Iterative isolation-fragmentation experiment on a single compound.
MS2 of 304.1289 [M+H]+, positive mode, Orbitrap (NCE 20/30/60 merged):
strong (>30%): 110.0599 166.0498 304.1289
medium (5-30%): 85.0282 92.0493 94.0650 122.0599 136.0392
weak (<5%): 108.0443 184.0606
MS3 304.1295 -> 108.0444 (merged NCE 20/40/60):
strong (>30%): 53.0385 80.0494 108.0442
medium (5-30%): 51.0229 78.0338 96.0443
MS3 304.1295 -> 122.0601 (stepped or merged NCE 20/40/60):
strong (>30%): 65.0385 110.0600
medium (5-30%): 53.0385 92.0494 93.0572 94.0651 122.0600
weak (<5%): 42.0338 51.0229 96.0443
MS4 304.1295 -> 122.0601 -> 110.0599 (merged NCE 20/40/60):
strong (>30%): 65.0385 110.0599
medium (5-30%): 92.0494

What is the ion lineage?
C15H18N3O4+ -(C9H12N2O3)-> C6H6NO+
C15H18N3O4+ -(C8H10N2O3)-> C7H8NO+ -(C)-> C6H8NO+
formula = C15H17N3O4
smiles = c1cnc(OC)c(CNC(=O)c2ccc(OC)nc2OC)c1
name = 2,6-DIMETHOXY-N-[(2-METHOXYPYRIDIN-3-YL)METHYL]PYRIDINE-3-CARBOXAMIDE
